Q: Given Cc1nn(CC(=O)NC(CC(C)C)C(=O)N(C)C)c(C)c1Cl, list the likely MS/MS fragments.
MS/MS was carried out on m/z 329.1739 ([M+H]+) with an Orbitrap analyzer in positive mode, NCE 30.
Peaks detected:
Peak|ProductMz|Abundance %
1|46.0649|21
2|98.0961|2
3|143.0368|36
4|179.0616|3
5|256.1211|100
